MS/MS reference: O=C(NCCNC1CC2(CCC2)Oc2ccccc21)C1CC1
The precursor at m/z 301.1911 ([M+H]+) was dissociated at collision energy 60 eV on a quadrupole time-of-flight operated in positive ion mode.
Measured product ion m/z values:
77.0400: 241 (C6H5+) / 79.0554: 72 (C6H7+) / 91.0553: 561 (C7H7+) / 103.0557: 133 (C8H7+) / 107.0501: 290 (C7H7O+) / 112.0765: 59 (C6H10NO+) / 115.0550: 273 (C9H7+) / 117.0707: 203 (C9H9+) / 127.0550: 379 (C10H7+) / 131.0498: 1000 (C9H7O+) / 144.0578: 68 (C10H8O+) / 145.0656: 124 (C10H9O+)
